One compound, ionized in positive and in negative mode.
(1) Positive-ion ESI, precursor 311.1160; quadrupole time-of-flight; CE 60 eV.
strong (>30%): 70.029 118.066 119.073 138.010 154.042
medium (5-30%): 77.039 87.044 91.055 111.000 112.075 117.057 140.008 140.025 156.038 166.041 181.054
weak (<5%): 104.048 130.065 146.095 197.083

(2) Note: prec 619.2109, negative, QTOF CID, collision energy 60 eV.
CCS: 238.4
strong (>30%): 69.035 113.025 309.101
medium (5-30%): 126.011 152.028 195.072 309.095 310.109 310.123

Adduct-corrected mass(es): 310.1087 from 311.1160 as [M+H]+; 310.1091 from 619.2109 as [2M-H]-.
{"formula": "C15H19ClN2O3", "fragments": "from the [M+H]+ precursor, 154.042 C8H9ClN+; 138.010 C7H5ClN+; 119.073 C8H9N+; 118.066 C8H8N+; 70.029 C3H4NO+", "smiles": "c1cccc(Cl)c1N1CCN(C(=O)CCCC(=O)O)CC1"}
